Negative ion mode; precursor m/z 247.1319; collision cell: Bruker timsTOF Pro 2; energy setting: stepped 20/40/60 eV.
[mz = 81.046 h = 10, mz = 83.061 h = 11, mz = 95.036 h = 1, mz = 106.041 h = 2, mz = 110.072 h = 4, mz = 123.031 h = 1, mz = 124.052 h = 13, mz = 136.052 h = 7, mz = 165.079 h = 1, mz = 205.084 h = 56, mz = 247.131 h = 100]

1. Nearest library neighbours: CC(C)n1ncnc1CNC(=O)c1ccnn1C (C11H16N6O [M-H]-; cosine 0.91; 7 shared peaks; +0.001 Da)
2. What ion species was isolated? [M-H]-
3. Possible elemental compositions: C8H17FN6O2 (-2.1 ppm), C11H16N6O (+2.5 ppm), C13H22F2S (-7.5 ppm); 11 CHNOPSFCl formulas within 10 ppm
4. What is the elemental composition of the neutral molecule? C11H16N6O
5. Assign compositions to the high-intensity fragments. 205.084 C8H9N6O-, 136.052 C6H6N3O-, 124.052 C5H6N3O-, 110.072 C5H8N3-, 83.061 C4H7N2-, 81.046 C4H5N2-
6. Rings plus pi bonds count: 7
7. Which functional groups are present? amide; pyrazole
8. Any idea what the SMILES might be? Cc1cc(C(=O)NCc2ncnn2C(C)C)[nH]n1
9. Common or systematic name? 3-methyl-N-{[1-(propan-2-yl)-1H-1,2,4-triazol-5-yl]methyl}-1H-pyrazole-5-carboxamide
